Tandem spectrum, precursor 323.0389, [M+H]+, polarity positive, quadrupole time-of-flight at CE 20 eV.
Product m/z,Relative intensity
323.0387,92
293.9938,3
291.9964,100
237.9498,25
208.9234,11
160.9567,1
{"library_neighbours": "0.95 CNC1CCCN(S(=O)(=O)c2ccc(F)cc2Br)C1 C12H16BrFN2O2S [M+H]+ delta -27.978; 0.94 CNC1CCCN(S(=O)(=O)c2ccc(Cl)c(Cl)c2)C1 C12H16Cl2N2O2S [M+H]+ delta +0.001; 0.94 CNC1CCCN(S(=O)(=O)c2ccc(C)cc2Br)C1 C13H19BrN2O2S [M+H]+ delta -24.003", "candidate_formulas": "C12H16Cl2N2O2S (+2.1 ppm), C10H18Cl2FO4P (+3.9 ppm), C12H10ClF3N2O3 (-4.9 ppm), C9H13F3O7S (-5.5 ppm); 105 CHNOPSFCl formulas within 10 ppm", "formula": "C12H16Cl2N2O2S", "smiles": "CNC1CCCN(S(=O)(=O)c2c(Cl)cccc2Cl)C1", "name": "1-(2,6-dichlorobenzenesulfonyl)-N-methylpiperidin-3-amine"}
